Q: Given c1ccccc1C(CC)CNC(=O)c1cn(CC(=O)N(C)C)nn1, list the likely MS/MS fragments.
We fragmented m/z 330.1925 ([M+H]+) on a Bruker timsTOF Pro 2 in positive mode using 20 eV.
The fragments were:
153.0666 1.00, 86.0612 0.29 = C4H8NO+, 127.0874 0.11, 91.0552 0.08 = C7H7+, 133.1021 0.08 = C10H13+,
150.1286 0.07 = C10H16N+, 125.0718 0.06, 229.1341 0.05, 330.1942 0.04 = C17H24N5O2+
